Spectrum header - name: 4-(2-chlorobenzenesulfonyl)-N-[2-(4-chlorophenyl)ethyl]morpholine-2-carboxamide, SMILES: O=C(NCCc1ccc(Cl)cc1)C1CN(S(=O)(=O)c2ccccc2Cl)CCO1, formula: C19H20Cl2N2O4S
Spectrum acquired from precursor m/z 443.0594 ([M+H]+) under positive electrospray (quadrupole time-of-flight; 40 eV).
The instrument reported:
84.0456:94.6%[C4H6NO+] 86.0617:5.8%[C4H8NO+] 96.0455:3.2%[C5H6NO+] 100.0405:2.0%[C4H6NO2+] 103.0550:11.9%[C8H7+] 111.0002:10.3%[C6H4Cl+] 114.0555:10.5%[C5H8NO2+] 138.0239:3.3%[C3H8NO3S+] 139.0316:100.0%[C8H8Cl+] 156.0582:13.5%[C8H11ClN+] 158.9673:20.6%[C6H4ClOS+] 174.9625:14.9%[C6H4ClO2S+] 176.9779:2.6%[C6H6ClO2S+] 213.0559:2.6% 260.0147:21.0%[C10H11ClNO3S+]
